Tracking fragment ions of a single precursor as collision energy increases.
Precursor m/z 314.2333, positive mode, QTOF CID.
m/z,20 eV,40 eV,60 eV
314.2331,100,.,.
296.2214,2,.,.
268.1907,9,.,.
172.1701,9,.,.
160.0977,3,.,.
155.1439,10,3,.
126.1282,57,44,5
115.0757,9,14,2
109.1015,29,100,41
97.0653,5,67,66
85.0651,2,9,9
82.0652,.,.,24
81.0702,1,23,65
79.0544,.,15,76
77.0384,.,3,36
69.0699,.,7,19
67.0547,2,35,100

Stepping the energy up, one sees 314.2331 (C17H32NO4+) lose its lead to 67.0547 (C5H7+).
1. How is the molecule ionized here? [M+H]+
2. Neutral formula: C17H31NO4
3. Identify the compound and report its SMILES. CCOC1CC(NC(=O)C2(CO)CCOCC2)C1(CC)CC
4. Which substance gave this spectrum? N-(3-ethoxy-2,2-diethylcyclobutyl)-4-(hydroxymethyl)oxane-4-carboxamide
